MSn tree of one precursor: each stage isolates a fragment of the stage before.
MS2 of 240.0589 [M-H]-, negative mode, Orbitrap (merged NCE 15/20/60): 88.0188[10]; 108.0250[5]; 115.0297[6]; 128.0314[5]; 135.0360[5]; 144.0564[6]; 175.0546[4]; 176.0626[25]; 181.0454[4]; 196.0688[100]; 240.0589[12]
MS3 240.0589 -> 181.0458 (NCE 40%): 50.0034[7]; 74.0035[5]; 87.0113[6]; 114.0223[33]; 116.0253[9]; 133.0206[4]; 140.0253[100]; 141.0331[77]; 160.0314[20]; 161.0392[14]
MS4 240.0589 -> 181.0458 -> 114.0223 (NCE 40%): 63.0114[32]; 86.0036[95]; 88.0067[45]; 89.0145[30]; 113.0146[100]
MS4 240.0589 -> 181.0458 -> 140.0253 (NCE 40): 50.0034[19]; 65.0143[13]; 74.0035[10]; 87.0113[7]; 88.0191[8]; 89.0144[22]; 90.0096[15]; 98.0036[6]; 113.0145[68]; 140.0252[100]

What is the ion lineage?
C10H8F2N3O2- -(C2H3O2)-> C8H5F2N3- -(CH3F2N)-> C7H2N2-
C10H8F2N3O2- -(C2H3O2)-> C8H5F2N3- -(F2H3)-> C8H2N3-
Best-fit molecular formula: C10H9F2N3O2. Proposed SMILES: Cc1nn(CC(=O)O)c2nc(C(F)F)ccc12.
